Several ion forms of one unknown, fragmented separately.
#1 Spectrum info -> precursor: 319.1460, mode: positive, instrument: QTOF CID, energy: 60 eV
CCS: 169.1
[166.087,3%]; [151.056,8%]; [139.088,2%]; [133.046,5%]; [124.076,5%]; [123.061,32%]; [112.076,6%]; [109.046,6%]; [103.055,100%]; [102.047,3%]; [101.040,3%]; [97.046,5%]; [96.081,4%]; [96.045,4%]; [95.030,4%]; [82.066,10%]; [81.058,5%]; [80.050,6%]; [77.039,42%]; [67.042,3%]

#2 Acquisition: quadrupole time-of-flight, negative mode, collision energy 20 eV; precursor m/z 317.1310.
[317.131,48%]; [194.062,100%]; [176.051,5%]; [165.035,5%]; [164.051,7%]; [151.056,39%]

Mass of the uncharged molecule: 318.1387 from 319.1460 as [M+H]+; 318.1383 from 317.1310 as [M-H]-.
Determine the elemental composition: C17H19FN2O3. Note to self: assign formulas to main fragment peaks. from the [M-H]- precursor, 194.062 C10H9FNO2-; 176.051 C10H7FNO-; 165.035 C9H6FO2-; 151.056 C9H8FO-. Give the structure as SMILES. CCc1noc(C)c1CNC(=O)C1COc2ccc(F)cc2C1.
